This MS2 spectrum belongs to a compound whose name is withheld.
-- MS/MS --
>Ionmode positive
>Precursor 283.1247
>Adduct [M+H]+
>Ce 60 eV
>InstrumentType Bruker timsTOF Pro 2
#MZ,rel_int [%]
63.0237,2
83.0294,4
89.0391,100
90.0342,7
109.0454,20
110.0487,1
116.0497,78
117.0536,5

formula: C17H15FN2O
groups: amide; nitrile; benzene ring; aryl fluoride
smiles: c1cccc(F)c1CC(=O)N(C)Cc1cccc(C#N)c1
name: N-[(3-cyanophenyl)methyl]-2-(2-fluorophenyl)-N-methylacetamide
